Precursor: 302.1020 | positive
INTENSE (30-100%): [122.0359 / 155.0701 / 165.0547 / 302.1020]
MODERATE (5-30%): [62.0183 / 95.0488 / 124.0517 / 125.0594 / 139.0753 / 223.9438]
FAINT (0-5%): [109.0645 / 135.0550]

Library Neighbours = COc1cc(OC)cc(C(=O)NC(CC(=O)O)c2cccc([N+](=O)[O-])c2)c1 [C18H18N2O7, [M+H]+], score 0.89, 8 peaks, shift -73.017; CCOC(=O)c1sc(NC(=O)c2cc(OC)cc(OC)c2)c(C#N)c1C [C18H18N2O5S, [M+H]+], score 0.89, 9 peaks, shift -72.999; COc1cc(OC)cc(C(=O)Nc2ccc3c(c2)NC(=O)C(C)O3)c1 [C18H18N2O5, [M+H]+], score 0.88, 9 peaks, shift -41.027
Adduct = [M+H]+
Neutral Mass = 301.0950
Formula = C16H15NO5
Fragments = 165.0547 C9H9O3+, 139.0753 C8H11O2+, 125.0594 C7H9O2+, 122.0359 C7H6O2+, 95.0488 C6H7O+
Groups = amide; methoxy; benzene ring
Smiles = N(C(=O)c1cc(OC)cc(OC)c1)c1ccc2c(c1)OCO2
Name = N-(1,3-benzodioxol-5-yl)-3,5-dimethoxybenzamide
Instrument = Orbitrap ID-X
Collision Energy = stepped or merged NCE 20/30/60
